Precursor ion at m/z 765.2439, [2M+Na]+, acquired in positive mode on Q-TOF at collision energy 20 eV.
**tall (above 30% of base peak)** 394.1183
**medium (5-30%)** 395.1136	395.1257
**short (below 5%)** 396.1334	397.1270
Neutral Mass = 371.1281
Formula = C19H18FN3O4
